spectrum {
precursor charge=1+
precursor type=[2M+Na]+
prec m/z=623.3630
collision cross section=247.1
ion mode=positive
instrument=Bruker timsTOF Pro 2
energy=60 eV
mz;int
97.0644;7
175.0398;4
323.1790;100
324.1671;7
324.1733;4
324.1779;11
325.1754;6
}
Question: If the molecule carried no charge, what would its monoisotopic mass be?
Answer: 300.1871
Question: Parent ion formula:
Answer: C30H56N4NaO4S2+
Question: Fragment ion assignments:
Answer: 97.0644 C6H9O+
Question: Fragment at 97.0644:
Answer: C6H9O+
Question: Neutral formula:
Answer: C15H28N2O2S
Question: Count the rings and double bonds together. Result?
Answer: 3
Question: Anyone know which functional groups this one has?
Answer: urea; thioether
Question: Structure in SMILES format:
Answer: CC(CCC1CCCO1)NC(=O)N1CCSC(C)(C)C1
Question: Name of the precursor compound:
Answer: 2,2-dimethyl-N-[4-(oxolan-2-yl)butan-2-yl]thiomorpholine-4-carboxamide
